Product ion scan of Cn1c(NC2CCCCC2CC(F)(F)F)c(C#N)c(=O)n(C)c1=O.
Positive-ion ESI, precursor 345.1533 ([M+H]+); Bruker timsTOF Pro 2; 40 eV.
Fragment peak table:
82.029 ... 7 / 107.025 ... 2 / 123.042 ... 3 / 124.051 ... 5 / 125.077 ... 2 / 181.073 ... 100
Collision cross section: 172.1
